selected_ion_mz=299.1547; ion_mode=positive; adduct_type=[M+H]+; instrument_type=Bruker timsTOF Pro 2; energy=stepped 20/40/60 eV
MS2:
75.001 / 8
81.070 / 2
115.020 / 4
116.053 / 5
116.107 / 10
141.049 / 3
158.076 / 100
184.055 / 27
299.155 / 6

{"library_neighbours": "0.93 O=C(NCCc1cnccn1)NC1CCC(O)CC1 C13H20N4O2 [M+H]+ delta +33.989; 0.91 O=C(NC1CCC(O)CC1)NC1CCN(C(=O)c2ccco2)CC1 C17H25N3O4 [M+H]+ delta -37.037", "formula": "C13H22N4O2S", "precursor_ion": "C13H23N4O2S+", "rdbe": "5", "smiles": "CCCCc1nnc(NC(=O)NC2(CO)CCCC2)s1"}
